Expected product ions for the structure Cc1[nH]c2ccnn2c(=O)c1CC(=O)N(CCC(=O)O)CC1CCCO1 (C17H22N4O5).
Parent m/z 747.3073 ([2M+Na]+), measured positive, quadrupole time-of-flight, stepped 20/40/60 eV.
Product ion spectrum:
196.095 59
230.054 115
385.149 999
747.306 77
Collision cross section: 256.0
